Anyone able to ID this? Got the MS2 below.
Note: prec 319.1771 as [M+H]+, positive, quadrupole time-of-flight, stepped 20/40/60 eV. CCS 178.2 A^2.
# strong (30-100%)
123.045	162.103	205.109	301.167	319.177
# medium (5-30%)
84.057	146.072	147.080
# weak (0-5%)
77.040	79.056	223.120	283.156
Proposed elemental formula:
C16H22N4O3
Structure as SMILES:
OC1CC(c2nncn2C)CC1CNC(=O)c1ccc(CC)o1
